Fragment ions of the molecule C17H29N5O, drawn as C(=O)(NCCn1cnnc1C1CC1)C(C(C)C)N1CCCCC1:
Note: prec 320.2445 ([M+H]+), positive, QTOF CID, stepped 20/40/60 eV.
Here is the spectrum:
n         Ion m/z   int [%]   Ion
1         84.081    6         C5H10N+
2         110.097   4         C7H12N+
3         125.121   3         C8H15N+
4         140.144   100       C9H18N+
5         211.181   7         C12H23N2O+
6         320.245   12        C17H30N5O+
